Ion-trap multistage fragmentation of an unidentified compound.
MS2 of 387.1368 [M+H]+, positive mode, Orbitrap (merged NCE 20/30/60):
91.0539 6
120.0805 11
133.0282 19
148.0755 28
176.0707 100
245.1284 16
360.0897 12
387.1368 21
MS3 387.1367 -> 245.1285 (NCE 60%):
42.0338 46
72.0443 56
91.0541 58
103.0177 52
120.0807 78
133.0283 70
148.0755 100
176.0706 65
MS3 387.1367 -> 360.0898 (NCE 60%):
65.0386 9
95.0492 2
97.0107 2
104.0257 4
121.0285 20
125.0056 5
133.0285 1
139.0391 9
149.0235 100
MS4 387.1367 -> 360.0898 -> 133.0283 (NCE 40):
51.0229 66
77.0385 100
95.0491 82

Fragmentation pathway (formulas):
C20H23N2O4S+ -(C6H6O2S)-> C14H17N2O2+
Formula	C20H22N2O4S
Smiles	CN(C)C(=O)c1cccc(C(=O)NC2CC(S(=O)(=O)c3ccccc3)C2)c1
